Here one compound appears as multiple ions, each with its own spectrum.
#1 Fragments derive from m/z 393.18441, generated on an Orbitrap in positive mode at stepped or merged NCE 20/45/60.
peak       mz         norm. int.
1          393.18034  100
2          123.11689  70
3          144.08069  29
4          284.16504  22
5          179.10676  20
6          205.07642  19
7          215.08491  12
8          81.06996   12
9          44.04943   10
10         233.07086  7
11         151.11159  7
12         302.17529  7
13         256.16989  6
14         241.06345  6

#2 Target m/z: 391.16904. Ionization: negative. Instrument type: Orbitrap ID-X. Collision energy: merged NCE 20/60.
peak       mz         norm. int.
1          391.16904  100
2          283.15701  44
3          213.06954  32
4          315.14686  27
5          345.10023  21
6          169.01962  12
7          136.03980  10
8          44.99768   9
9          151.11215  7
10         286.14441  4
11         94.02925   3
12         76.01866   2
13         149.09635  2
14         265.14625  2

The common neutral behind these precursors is 392.1771 from 393.18441 as [M+H]+, 392.1763 from 391.16904 as [M-H]-.
{"formula": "C20H28N2O4S", "fragments": "from the [M-H]- precursor, 283.15701 C18H21NO2-, 213.06954 C9H13N2O2S-, 169.01962 C7H7NO2S-, 151.11215 C10H15O-", "smiles": "Cc1ccc(S(=O)(=O)N(C)C)cc1NC(=O)C12CCC(C)(C(=O)C1)C2(C)C"}
